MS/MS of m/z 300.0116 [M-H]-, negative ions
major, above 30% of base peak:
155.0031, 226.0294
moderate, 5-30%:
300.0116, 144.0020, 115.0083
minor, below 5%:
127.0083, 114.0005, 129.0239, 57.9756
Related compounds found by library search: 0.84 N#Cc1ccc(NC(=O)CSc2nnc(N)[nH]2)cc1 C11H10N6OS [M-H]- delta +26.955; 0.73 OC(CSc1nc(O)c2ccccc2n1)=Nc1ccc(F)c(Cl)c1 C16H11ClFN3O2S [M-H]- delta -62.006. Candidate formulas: C18H7NO2S (-2.9 ppm), C10H9ClFN5OS (-3.9 ppm), C6H11ClF3NO7 (+4.2 ppm), C12H12ClNO4S (+4.4 ppm); 30 CHNOPSFCl formulas within 5 ppm. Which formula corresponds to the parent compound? C10H9ClFN5OS. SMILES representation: Nc1nc(SCC(=O)Nc2ccc(F)c(Cl)c2)n[nH]1. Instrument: Orbitrap ID-X. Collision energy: NCE 20%.
